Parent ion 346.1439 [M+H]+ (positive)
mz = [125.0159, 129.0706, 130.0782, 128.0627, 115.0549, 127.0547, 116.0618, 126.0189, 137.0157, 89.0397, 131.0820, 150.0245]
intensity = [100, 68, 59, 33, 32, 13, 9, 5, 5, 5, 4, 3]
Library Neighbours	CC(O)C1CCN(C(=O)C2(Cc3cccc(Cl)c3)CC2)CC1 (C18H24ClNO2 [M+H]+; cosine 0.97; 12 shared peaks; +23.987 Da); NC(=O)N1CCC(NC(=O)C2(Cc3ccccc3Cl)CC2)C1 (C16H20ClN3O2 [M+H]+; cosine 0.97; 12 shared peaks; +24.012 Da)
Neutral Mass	345.1356
Formula	C17H20ClN5O
Diagnostic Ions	125.0159 = chlorobenzyl
Rdbe	10
Smiles	C(=O)(N1CCCC(c2nnn[nH]2)C1)C1(Cc2ccccc2Cl)CC1
Instrument	Bruker timsTOF Pro 2
Collision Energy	60 eV
Ccs	171.9
